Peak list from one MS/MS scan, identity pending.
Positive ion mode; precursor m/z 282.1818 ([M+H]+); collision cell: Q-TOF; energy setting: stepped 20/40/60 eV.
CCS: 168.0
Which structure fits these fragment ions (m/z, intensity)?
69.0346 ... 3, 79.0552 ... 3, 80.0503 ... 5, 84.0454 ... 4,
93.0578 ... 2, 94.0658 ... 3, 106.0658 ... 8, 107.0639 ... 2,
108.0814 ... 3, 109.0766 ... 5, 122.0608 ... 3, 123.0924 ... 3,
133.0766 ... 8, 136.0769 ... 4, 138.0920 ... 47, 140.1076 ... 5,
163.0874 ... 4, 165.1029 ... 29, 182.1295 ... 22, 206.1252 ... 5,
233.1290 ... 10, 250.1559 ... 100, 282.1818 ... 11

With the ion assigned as [M+H]+, the free molecule has mass 282.1818 - 1.0073 = 281.1745.
Of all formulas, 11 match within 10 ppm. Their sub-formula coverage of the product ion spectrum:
C11H24FN3O4 -2.0 ppm, 39%
C14H23N3O3 +2.1 ppm, 93%
C9H24ClN7O +5.1 ppm, 38%
C8H24N7O2P +5.7 ppm, 64%
The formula C14H23N3O3 best accounts for the observed fragments, at +2.1 ppm and RDBE 5.
Fragment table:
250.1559 C13H20N3O2+, loss of methanol (CH4O)
233.1290 C13H17N2O2+, loss of CH7NO
182.1295 C9H16N3O+, loss of C5H8O2
165.1029 C9H13N2O+, loss of C5H11NO2
140.1076 C8H14NO+, loss of C6H10N2O2
138.0920 C8H12NO+, loss of C6H12N2O2
133.0766 C8H9N2+, loss of C6H15NO3
The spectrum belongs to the C14H23N3O3 compound COC(CN1CCC(c2noc(C3CC3)n2)CC1)OC.
